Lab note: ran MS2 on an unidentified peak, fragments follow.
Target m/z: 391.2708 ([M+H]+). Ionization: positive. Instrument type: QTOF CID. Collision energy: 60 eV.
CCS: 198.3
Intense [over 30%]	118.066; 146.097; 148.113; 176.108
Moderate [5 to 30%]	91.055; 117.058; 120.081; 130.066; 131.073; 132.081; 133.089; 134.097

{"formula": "C21H34N4O3", "smiles": "CCC1CN(C(=O)NCc2ccccc2N2CCOCC2)CCN1CCOC"}
